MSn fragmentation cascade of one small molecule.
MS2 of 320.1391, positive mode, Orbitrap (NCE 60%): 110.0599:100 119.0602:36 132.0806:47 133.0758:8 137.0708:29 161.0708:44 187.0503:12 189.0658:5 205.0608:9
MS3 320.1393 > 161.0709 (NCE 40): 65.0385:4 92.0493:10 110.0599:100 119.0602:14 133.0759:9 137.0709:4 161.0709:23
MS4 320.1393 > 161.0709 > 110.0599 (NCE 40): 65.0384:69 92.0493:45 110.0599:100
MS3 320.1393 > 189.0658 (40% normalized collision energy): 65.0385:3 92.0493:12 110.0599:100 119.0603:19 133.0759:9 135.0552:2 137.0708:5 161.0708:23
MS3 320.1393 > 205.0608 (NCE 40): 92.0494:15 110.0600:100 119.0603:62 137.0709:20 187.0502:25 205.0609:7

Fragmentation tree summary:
C19H18N3O2+ -(C10H9NO)-> C9H9N2O+ -(C3HN)-> C6H8NO+
C19H18N3O2+ -(C9H9N)-> C10H9N2O2+
Q: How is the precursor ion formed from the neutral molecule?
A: [M+H]+
Q: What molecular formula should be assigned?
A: C19H17N3O2
Q: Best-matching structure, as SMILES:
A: Cc1ccc2ncc(C(=O)N3CCc4ccccc4C3)c(=O)n2c1
